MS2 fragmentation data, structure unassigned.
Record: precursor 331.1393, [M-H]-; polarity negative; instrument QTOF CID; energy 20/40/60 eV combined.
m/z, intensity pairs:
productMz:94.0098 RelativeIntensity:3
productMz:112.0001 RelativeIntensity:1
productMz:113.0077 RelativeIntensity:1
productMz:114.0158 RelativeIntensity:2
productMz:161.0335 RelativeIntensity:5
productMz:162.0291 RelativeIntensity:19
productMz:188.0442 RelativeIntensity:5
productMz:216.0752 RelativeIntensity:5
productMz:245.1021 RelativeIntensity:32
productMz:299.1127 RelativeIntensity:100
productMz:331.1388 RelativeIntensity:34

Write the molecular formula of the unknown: C14H19F3N4O2
Connectivity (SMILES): COCCC(=O)N1CCC(Nc2ccc(C(F)(F)F)nn2)CC1
